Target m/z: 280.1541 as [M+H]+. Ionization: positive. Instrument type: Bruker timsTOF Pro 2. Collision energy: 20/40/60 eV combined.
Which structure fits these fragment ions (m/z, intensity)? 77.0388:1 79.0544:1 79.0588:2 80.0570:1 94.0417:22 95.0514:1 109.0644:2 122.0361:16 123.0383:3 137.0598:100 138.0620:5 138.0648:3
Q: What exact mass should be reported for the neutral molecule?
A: 279.1471
Q: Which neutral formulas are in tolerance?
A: C15H21NO4 (-0.8 ppm), C10H22ClN5O2 (+2.2 ppm), C9H22N5O3P (+2.9 ppm), C8H21N7O2S (-3.3 ppm), C8H18F5N5 (-5.1 ppm); 14 CHNOPSFCl formulas within 10 ppm
Q: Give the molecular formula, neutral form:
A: C15H21NO4
Q: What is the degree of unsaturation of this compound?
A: 6
Q: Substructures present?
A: amide, phenol, methoxy, benzene ring
Q: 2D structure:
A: C(OC1CCCC1)C(=O)NCc1ccc(O)c(OC)c1
